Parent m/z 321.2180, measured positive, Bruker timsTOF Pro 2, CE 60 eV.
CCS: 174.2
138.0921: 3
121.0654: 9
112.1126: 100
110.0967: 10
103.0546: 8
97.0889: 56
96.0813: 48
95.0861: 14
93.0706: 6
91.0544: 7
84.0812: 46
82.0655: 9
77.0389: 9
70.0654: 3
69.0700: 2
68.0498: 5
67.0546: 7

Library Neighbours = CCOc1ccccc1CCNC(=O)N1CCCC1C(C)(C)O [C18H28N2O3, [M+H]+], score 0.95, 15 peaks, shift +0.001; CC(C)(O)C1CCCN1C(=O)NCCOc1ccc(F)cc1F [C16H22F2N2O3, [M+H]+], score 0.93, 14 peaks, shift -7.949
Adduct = [M+H]+
Candidate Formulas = C15H29FN2O4 (-1.3 ppm), C18H28N2O3 (+2.3 ppm), C16H30F2N2S (+3.0 ppm); 15 CHNOPSFCl formulas within 10 ppm
Formula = C18H28N2O3
Precursor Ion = C18H29N2O3+
Rdbe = 6
Smiles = C1CC(C(C)(C)O)N(C(=O)NCCc2cccc(OCC)c2)C1
